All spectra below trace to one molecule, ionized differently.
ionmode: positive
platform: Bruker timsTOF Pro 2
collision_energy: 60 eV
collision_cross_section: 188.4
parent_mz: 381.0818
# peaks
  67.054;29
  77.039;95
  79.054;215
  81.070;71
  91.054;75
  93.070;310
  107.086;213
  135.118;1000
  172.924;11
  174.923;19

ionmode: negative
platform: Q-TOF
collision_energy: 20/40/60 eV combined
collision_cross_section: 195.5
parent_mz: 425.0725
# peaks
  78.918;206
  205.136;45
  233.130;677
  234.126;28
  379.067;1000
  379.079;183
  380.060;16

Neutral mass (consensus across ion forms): 380.0745 from 381.0818 as [M+H]+; 380.0743 from 425.0725 as [M+HCOO]-
What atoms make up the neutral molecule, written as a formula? C17H21BrN2O3. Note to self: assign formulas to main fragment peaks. from the [M+HCOO]- precursor, 379.067 C17H20BrN2O3-; 233.130 C13H17N2O2-; 205.136 C12H17N2O-; 78.918 Br-. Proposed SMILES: C(=O)(CNC(=O)c1ccc(Br)o1)NC12CC3CC(CC(C3)C1)C2.
